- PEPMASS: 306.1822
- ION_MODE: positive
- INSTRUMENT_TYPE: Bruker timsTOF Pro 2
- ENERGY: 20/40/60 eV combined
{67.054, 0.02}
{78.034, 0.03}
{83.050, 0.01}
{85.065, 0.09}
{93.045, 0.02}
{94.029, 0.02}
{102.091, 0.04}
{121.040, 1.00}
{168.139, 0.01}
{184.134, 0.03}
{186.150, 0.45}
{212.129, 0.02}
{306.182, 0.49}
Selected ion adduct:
[M+H]+
Formula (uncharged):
C16H23N3O3
Top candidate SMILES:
O=C(Nc1cccnc1)N(CC1CCCO1)CC1CCCO1
